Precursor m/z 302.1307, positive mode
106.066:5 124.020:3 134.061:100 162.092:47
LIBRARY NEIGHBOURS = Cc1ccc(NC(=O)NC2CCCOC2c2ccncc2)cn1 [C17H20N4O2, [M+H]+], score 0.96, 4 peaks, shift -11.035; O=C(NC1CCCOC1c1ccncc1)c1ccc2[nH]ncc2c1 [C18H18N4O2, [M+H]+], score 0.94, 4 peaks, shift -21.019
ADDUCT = [M+H]+
FORMULA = C16H16FN3O2
RDBE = 10
GROUPS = amide; pyridine; aryl fluoride
SMILES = O1CCCC(NC(=O)c2ccncc2F)C1c1ccncc1
NAME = 3-fluoro-N-[(2R,3S)-2-(pyridin-4-yl)oxan-3-yl]pyridine-4-carboxamide
INSTRUMENT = Bruker timsTOF Pro 2
COLLISION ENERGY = 40 eV
CCS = 170.6
